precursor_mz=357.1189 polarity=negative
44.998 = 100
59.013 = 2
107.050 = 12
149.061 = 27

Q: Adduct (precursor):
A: [M+HCOO]-
Q: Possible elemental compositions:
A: C13H22F2O4S (0.0 ppm), C15H20O7 (-0.7 ppm), C16H19ClF2N2 (+0.7 ppm), C16H24O2S2 (-3.4 ppm), C12H12N10O (+3.7 ppm); 23 CHNOPSFCl formulas within 5 ppm
Q: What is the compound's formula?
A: C15H20O7
Q: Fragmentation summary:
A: 149.061 C9H9O2-, 107.050 C7H7O-, 44.998 CHO2-
Q: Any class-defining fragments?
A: 59.013 = acetate or sugar cross-ring ion
Q: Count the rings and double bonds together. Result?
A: 6
Q: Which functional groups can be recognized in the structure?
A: ketone, alcohol, glycoside, benzene ring
Q: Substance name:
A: Juniperoside III
Q: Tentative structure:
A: CC(=O)c1c(C)cccc1OC1OC(CO)C(O)C(O)C1O
Q: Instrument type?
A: Orbitrap ID-X
Q: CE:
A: 60% (normalized)
